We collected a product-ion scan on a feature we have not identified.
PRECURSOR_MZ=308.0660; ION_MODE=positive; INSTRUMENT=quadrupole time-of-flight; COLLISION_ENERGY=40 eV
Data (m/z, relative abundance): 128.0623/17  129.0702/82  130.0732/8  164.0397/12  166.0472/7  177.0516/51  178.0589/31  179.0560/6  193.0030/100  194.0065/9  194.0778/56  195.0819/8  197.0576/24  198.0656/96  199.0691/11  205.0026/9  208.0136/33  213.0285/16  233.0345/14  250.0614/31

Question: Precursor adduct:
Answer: [M+H]+
Question: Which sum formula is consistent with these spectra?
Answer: C13H13ClF3NO2
Question: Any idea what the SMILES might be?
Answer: O=C(CO)NCC1(c2cc(C(F)(F)F)ccc2Cl)CC1
